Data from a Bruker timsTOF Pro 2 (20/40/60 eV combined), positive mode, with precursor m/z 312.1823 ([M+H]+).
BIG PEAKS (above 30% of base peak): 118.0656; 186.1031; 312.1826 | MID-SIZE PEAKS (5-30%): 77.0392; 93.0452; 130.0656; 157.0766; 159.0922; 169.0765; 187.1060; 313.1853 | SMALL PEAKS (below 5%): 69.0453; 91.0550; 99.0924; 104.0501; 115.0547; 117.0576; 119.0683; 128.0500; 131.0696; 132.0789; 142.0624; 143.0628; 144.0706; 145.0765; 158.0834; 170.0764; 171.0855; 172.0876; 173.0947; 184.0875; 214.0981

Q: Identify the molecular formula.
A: C17H21N5O
Q: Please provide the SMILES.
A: CCCCc1noc(CNc2cnn(-c3ccccc3)c2C)n1
